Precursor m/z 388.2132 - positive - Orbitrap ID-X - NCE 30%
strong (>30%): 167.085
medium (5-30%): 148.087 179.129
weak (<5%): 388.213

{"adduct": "[M+H]+", "candidate_formulas": "C23H25N5O (0.0 ppm), C23H33NS2 (+1.2 ppm), C20H26FN5O2 (-2.9 ppm), C21H30N3O2P (-4.2 ppm), C11H29N7O8 (-4.7 ppm); 29 CHNOPSFCl formulas within 5 ppm", "formula": "C23H25N5O", "fragments": "179.129 C9H15N4+; 167.085 C13H11+; 148.087 C8H10N3+", "smiles": "Cc1ccc(N2CC(N(C)C(=O)NC(c3ccccc3)c3ccccc3)C2)nn1"}
